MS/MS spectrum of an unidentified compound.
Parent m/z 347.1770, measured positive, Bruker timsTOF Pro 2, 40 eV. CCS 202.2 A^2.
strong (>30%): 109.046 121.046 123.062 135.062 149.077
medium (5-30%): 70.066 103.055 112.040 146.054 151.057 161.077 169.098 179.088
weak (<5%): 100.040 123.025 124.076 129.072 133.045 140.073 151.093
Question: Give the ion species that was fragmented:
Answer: [M+H]+
Question: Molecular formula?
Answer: C19H23FN2O3
Question: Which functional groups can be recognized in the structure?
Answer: amide, lactam, benzene ring, aryl fluoride
Question: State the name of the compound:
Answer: 1-cyclopropyl-N-[4-(4-fluorophenyl)oxan-4-yl]-5-oxopyrrolidine-3-carboxamide
Question: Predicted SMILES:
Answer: c1cc(F)ccc1C1(NC(=O)C2CC(=O)N(C3CC3)C2)CCOCC1
